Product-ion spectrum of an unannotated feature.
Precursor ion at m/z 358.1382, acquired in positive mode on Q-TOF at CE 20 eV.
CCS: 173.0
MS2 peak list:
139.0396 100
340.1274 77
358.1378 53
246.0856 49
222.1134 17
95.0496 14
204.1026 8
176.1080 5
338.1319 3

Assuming [M+H]+, what neutral mass results? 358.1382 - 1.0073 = 357.1309 Da.
Accurate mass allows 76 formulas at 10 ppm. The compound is C16H18F3N3O3 (+2.5 ppm, 8 rings plus double bonds).
Candidate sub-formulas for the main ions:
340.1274 C16H17F3N3O2+, loss of water (H2O)
246.0856 C10H11F3N3O+, loss of C6H8O2
222.1134 C12H16NO3+, loss of C4H3F3N2
139.0396 C7H7O3+, loss of C9H12F3N3
95.0496 C6H7O+, loss of C10H12F3N3O2
Which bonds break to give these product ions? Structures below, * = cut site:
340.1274 *Cc1cc(C)c(C(=O)N2CCC(n3ccc(C(F)(F)F)n3)CC2)o1
246.0856 *C(=O)N1CCC(n2ccc(C(F)(F)F)n2)CC1
222.1134 *C1CCN(C(=O)c2oc(CO)cc2C)CC1
139.0396 *C(=O)c1oc(CO)cc1C
Here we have (4-methyl-5-{4-[3-(trifluoromethyl)-1H-pyrazol-1-yl]piperidine-1-carbonyl}furan-2-yl)methanol, C16H18F3N3O3, whose SMILES is Cc1cc(CO)oc1C(=O)N1CCC(n2ccc(C(F)(F)F)n2)CC1.
